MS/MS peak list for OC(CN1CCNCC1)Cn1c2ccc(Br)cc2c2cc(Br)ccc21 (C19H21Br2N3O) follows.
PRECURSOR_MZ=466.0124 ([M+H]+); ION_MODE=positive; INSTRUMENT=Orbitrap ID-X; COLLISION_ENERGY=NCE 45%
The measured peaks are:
intense [30-100%]: m/z 99.091 [C5H11N2+], 143.117 [C7H15N2O+], 335.902 [C13H8Br2N+]
moderate [5-30%]: m/z 44.049 [C2H6N+], 56.049 [C3H6N+], 70.065 [C4H8N+], 84.068 [C4H8N2+], 87.091 [C4H11N2+], 125.107 [C7H13N2+], 129.102 [C6H13N2O+], 281.991 [C15H9BrN+], 301.010 [C15H12BrNO+]
